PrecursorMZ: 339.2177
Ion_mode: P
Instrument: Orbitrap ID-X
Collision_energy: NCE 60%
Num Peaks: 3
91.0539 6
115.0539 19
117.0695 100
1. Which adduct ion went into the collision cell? [M+H]+
2. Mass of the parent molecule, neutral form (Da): 338.2107
3. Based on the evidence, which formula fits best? C20H26N4O
4. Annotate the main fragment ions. 117.0695 C9H9+; 115.0539 C9H7+; 91.0539 C7H7+
5. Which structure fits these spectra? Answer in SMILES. CCCn1cnnc1C1CCN(C(=O)C2(c3ccccc3)CC2)CC1
6. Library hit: 1-(1-PHENYLCYCLOPROPANECARBONYL)-4-(4-PROPYL-4H-1,2,4-TRIAZOL-3-YL)PIPERIDINE
